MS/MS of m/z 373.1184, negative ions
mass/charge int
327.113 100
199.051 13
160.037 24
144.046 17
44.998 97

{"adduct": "[M+HCOO]-", "neutral_mass": "328.1212", "formula": "C21H16N2O2", "smiles": "c1cc(C(=O)NCc2cncc(-c3ccco3)c2)c2ccccc2c1", "instrument": "Orbitrap ID-X, MSn scans merged into one pseudo-MS2", "collision_energy": "stepped or merged NCE 15/20/40/60"}
